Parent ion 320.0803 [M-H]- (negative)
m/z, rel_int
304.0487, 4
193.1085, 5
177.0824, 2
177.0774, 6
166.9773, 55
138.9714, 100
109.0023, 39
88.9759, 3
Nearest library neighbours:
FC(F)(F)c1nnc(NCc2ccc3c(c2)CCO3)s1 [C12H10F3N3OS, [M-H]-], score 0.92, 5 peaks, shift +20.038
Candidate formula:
C11H14F3N5OS
Parent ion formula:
C11H13F3N5OS-
Double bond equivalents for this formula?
6
Annotated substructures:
methoxy; pyrazole; trifluoromethyl
Give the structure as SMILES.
CCc1nn(C)c(OC)c1CNc1nnc(C(F)(F)F)s1
Instrument:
Bruker timsTOF Pro 2
Energy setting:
40 eV
Collision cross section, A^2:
170.7
